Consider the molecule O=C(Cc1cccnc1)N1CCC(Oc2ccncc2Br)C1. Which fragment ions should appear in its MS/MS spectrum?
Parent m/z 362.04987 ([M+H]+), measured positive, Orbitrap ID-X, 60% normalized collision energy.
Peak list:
mass	RelativeIntensity	label
70.06476	1.00	C4H8N+
120.04406	0.60	C7H6NO+
173.95488	0.58	C5H5BrNO+
94.06476	0.14	C6H8N+
189.10228	0.09	C11H13N2O+
92.04908	0.09	C6H6N+
93.05695	0.08	C6H7N+
149.07077	0.03	C8H9N2O+
